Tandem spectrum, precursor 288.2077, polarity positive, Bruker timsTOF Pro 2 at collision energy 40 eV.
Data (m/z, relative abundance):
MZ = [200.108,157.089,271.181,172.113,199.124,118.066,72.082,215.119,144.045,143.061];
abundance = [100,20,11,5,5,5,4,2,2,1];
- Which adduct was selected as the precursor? [M+H]+
- Annotated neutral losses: H3N (ammonia) to 271.181
- Which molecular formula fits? C17H25N3O
- Proposed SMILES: CC(C)(CN)NC(=O)c1cc2cc(C(C)(C)C)ccc2[nH]1
